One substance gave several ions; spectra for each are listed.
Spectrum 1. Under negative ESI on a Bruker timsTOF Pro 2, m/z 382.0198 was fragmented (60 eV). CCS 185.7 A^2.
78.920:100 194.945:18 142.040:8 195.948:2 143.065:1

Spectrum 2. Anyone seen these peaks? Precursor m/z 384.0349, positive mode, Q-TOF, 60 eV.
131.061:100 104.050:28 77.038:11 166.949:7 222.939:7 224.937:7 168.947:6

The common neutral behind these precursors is 383.0271 from 382.0198 as [M-H]-; 383.0276 from 384.0349 as [M+H]+.
{"formula": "C18H14BrN3O2", "fragments": "from the [M+H]+ precursor, 222.939 C9H4BrO2+; 166.949 C7H4Br+; 131.061 C8H7N2+; 77.038 C6H5+", "smiles": "CN(Cc1nc2ccccc2[nH]1)C(=O)c1cc2cccc(Br)c2o1", "name": "N-[(1H-1,3-benzodiazol-2-yl)methyl]-7-bromo-N-methyl-1-benzofuran-2-carboxamide"}
